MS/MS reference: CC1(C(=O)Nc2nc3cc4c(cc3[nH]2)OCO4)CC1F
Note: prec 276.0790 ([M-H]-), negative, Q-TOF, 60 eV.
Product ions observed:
(119.0243 26) [C6H3N2O-]  (132.0323 31) [C7H4N2O-]  (145.0296 17)  (146.0359 100) [C7H4N3O-]  (147.0443 47)  (148.0501 27) [C7H6N3O-]  (173.0231 48)  (174.0313 56) [C8H4N3O2-]
Ion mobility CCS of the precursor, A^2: 163.5
